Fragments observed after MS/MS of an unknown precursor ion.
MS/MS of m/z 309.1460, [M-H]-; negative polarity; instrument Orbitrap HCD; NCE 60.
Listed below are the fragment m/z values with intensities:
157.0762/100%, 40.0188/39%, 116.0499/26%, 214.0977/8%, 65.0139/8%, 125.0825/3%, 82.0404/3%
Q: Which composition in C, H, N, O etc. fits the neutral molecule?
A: C16H18N6O
Q: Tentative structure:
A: Cc1ccc(-c2cc(C(=O)N(C)Cc3n[nH]c(C)n3)[nH]n2)cc1
